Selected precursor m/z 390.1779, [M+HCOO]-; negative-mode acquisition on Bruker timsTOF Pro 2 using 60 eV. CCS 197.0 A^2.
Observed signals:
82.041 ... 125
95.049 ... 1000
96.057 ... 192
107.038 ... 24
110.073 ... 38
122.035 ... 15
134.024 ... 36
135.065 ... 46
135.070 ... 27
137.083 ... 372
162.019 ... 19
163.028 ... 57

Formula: C17H23N5O3
Smiles: CCOc1cc(CNC(=O)N2CCn3nc(C)nc3C2)ccc1OC
